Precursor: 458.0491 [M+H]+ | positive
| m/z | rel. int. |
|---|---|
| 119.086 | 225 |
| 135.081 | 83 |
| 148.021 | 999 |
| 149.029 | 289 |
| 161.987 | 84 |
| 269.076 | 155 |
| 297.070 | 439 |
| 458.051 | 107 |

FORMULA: C22H17Cl2N3O2S
NAME: diflapolin
SMILES: Cc1cc(OCc2nc3ccccc3s2)ccc1NC(=O)Nc1ccc(Cl)c(Cl)c1
INSTRUMENT: Orbitrap ID-X
COLLISION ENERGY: NCE 20
